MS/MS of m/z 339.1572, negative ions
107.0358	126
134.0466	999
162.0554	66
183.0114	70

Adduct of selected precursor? [M-H]-
Q: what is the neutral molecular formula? C17H20N6O2
What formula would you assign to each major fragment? 162.0554 C9H8NO2-, 134.0466 C5H4N5-
Total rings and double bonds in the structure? 11
Putative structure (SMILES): COc1c(C)ccc(NC(=O)C(C)n2cnc3c(N)ncnc32)c1C
Which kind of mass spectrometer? Orbitrap ID-X
Which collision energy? 60% (normalized)
